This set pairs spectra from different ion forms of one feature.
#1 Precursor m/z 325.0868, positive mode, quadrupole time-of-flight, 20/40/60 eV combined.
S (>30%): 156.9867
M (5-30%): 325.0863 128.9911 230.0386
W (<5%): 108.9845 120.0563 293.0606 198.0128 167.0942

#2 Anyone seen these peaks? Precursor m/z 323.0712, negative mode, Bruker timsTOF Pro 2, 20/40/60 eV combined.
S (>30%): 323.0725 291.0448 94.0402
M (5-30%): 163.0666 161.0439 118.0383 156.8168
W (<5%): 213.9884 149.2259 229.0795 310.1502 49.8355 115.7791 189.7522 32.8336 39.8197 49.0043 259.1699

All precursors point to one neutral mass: 324.0795 from 325.0868 as [M+H]+; 324.0785 from 323.0712 as [M-H]-.
{"formula": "C14H14ClFN4O2", "fragments": "from the [M+H]+ precursor, 230.0386 C10H10ClFNO2+, 156.9867 C7H3ClFO+, 128.9911 C6H3ClF+, 108.9845 C6H2Cl+", "smiles": "COC1CC(c2ncn[nH]2)N(C(=O)c2ccc(F)cc2Cl)C1"}
